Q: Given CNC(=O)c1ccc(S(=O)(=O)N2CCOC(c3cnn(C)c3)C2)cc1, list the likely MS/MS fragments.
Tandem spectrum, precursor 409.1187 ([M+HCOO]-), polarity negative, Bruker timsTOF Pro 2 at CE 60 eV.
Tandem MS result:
+++, > 30 %: [141.0016 [C6H5O2S-]]
++, 5–30 %: [63.9650 81.0460 [C4H5N2-] 123.0568 [C6H7N2O-] 230.0588 [C8H12N3O3S-] 262.0700]
+, ≤ 5 %: [76.0323 [C6H4-] 77.0400 [C6H5-] 139.9925 182.0305 262.0615]
